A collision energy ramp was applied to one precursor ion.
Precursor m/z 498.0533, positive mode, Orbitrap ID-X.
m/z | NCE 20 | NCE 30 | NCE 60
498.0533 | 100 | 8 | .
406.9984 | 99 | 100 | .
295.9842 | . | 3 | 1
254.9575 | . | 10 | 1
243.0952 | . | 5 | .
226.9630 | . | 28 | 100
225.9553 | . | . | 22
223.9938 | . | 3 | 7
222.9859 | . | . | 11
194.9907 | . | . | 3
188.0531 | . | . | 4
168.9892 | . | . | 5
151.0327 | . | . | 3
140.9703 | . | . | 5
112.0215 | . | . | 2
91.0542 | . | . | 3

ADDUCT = [M]+
FORMULA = C24H21ClN3OS3+
SMILES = s1cc[n+](Cc2ccccc2)c1C=c1sc(=C2Sc3cc(Cl)ccc3N2C)c(=O)n1CC
